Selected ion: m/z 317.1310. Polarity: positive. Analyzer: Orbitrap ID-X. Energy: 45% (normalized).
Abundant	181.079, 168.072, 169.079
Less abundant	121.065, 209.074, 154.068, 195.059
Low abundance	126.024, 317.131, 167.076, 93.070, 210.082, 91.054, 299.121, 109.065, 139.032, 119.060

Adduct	[M+H]+
Neutral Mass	316.1245
Precursor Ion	C17H21N2O2S+
Fragments	209.074 C10H13N2OS+; 195.059 C9H11N2OS+; 181.079 C9H13N2S+; 169.079 C8H13N2S+; 168.072 C8H12N2S+; 154.068 C8H12NS+; 126.024 C5H6N2S+; 121.065 C8H9O+
Formula	C17H20N2O2S
Rdbe	9
Groups	amide, benzene ring, thiazole
Smiles	Cc1cccc(OCC(=O)Nc2nc3c(s2)CCC(C)C3)c1
